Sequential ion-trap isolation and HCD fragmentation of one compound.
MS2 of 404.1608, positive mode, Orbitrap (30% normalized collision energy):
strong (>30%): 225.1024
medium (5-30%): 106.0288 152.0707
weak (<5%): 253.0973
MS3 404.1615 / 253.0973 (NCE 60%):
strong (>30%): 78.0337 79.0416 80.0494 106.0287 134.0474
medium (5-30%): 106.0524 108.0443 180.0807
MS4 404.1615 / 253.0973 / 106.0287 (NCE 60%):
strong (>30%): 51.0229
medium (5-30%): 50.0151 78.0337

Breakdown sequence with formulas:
C23H22N3O4+, minus C8H9NO2 gives C15H13N2O2+, minus C9H9NO gives C6H4NO+
Which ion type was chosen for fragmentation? [M+H]+. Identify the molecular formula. C23H21N3O4. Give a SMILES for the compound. O=C(NC(Cc1ccccc1)C(=O)Nc1ccc2c(c1)OCCO2)c1cccnc1.
